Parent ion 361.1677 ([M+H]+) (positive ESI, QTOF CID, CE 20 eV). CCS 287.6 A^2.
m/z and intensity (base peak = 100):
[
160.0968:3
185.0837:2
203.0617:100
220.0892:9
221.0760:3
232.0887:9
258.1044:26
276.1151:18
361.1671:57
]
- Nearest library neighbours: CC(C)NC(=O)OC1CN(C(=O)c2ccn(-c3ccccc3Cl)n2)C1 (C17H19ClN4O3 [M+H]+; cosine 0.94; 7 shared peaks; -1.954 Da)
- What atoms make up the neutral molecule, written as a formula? C18H21FN4O3
- What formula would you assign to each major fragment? 276.1151 C14H15FN3O2+; 258.1044 C14H13FN3O+; 232.0887 C12H11FN3O+; 220.0892 C11H11FN3O+; 203.0617 C11H8FN2O+
- Report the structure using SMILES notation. Cc1cc(C(=O)N2CC(OC(=O)NC(C)C)C2)nn1-c1ccc(F)cc1
